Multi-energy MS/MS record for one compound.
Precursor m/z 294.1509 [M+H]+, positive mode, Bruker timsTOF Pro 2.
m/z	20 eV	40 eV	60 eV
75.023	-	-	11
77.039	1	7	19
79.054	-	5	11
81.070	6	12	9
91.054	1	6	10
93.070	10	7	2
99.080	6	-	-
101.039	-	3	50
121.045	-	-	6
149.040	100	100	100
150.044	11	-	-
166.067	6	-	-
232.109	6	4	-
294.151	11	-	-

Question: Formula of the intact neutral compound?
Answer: C16H20FNO3
Question: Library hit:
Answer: 2-(4-{[(5-fluoro-1-benzofuran-2-yl)methyl]amino}oxan-4-yl)ethan-1-ol
Question: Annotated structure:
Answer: OCCC1(NCc2cc3cc(F)ccc3o2)CCOCC1
